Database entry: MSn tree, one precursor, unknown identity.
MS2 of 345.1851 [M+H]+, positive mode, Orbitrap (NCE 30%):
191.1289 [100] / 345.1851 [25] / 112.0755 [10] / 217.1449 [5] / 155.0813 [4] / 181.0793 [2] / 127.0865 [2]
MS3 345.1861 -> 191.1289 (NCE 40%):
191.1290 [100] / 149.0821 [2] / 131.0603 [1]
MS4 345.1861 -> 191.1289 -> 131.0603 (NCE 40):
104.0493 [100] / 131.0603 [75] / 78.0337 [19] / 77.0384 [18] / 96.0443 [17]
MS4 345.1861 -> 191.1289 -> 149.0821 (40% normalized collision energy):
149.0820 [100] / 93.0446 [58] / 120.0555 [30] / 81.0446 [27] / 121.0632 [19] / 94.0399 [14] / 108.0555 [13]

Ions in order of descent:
C17H25N6S+ -(C7H10N2S)-> C10H15N4+ -(C2H8N2)-> C8H7N2+
C17H25N6S+ -(C7H10N2S)-> C10H15N4+ -(C3H6)-> C7H9N4+
Q: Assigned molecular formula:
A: C17H24N6S
Q: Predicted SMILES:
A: Cc1nc(CN2CCN(c3nccc(N4CCCC4)n3)CC2)cs1
